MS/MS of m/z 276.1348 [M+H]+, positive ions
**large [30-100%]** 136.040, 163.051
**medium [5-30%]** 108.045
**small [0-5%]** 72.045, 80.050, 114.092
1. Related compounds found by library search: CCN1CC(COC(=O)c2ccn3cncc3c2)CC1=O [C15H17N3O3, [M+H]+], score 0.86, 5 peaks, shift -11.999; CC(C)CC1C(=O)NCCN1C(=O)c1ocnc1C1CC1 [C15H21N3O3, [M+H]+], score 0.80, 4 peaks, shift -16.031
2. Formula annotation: C14H17N3O3
3. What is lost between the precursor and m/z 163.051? C6H11NO
4. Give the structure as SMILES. CC(C)NC(=O)CCOC(=O)c1ccn2cncc2c1
5. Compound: 2-[(propan-2-yl)carbamoyl]ethyl imidazo[1,5-a]pyridine-7-carboxylate
6. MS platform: Bruker timsTOF Pro 2
7. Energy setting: 40 eV
8. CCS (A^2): 171.8
